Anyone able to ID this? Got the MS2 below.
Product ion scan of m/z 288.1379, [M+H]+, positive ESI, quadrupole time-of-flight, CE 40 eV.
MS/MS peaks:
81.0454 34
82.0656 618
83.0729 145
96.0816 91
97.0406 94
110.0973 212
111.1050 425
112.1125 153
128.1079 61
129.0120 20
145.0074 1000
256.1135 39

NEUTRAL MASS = 287.1304
PRECURSOR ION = C12H22N3O3S+
FRAGMENTS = 145.0074 C4H5N2O2S+; 128.1079 C7H14NO+; 112.1125 C7H14N+; 111.1050 C7H13N+; 110.0973 C7H12N+; 96.0816 C6H10N+; 83.0729 C5H9N+; 82.0656 C5H8N+
FORMULA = C12H21N3O3S
RDBE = 4
GROUPS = methoxy; sulfonamide; pyrazole
SMILES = C1CCC(COC)CCN1S(=O)(=O)c1cnn(C)c1
